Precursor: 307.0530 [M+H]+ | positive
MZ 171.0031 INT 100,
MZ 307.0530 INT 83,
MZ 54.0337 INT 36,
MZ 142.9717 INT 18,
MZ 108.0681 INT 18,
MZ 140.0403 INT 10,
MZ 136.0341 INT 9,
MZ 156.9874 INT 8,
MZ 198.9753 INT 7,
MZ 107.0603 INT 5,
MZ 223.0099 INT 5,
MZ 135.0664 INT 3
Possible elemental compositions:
C16H12ClFO3 (-0.6 ppm), C12H11ClN6S (+0.9 ppm), C8H12FN6O2PS (-2.2 ppm), C17H7F5 (-3.5 ppm); 38 CHNOPSFCl formulas within 5 ppm
Molecular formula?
C12H11ClN6S
Main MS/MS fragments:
171.0031 C8H8ClS+; 156.9874 C7H6ClS+; 142.9717 C6H4ClS+; 136.0341 C8H8S+
m/z 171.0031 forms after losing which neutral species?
C4H4N6
Canonical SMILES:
n1c(NCCSc2ccc(Cl)cc2)ccc2nnnn12
Instrument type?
Orbitrap ID-X
CE:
20% (normalized)
